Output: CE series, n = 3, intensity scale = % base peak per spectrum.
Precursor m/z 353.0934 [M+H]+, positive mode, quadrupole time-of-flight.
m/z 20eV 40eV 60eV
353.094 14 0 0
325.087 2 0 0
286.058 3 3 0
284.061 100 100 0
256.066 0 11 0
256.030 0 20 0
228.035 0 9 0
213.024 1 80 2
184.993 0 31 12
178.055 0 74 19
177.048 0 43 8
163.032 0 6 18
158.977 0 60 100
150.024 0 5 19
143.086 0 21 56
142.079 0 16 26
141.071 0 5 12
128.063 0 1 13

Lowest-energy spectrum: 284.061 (C14H16Cl2NO+) on top. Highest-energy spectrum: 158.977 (C7H5Cl2+) on top.
{"fragments": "284.061 C14H16Cl2NO+; 256.066 C13H16Cl2N+; 256.030 C12H12Cl2NO+; 213.024 C11H11Cl2+; 184.993 C9H7Cl2+; 178.055 C11H11Cl+; 177.048 C11H10Cl+; 163.032 C10H8Cl+", "formula": "C16H18Cl2N4O", "smiles": "O=C(CCn1ccnn1)N1CCC(c2c(Cl)cccc2Cl)CC1", "name": "1-[4-(2,6-dichlorophenyl)piperidin-1-yl]-3-(1H-1,2,3-triazol-1-yl)propan-1-one"}
